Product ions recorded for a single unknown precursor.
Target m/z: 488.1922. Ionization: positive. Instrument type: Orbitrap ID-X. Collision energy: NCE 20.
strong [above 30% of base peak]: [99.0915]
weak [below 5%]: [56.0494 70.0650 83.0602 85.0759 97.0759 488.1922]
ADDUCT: [M+H]+
FORMULA: C24H24F3N5O3
SMILES: Cc1cc(-c2nc(CN3CCNCC3)no2)cc2c1C(=O)N(Cc1ccc(OC(F)(F)F)cc1)C2
